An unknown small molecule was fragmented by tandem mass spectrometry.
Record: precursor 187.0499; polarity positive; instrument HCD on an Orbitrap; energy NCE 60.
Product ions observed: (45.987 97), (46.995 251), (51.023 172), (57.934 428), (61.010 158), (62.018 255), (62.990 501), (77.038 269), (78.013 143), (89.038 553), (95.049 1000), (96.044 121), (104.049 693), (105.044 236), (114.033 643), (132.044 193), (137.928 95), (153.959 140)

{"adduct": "[M+H-H2O]+", "neutral_mass": "204.0535", "fragments": "132.044 C8H6NO+; 114.033 C8H4N+; 104.049 C7H6N+; 89.038 C7H5+; 77.038 C6H5+", "diagnostic_ions": "77.038 = phenyl", "formula": "C10H8N2O3", "rdbe": "8", "smiles": "O=C(O)C1=NNC(=O)C1c1ccccc1"}
